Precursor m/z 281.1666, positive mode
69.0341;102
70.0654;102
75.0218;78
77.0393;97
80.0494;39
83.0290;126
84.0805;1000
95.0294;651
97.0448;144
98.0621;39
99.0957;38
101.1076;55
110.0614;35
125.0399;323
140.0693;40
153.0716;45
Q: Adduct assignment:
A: [M+H]+
Q: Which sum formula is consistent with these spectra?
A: C15H21FN2O2
Q: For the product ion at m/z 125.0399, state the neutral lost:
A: C8H16N2O
Q: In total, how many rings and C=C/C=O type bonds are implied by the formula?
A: 6
Q: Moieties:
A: amide, primary amine, benzene ring, pyrrolidine, aryl fluoride
Q: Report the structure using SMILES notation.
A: NCC1CCN(C(=O)CCCOc2ccccc2F)C1
Q: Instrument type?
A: Bruker timsTOF Pro 2
Q: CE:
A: 60 eV
Q: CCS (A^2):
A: 160.6
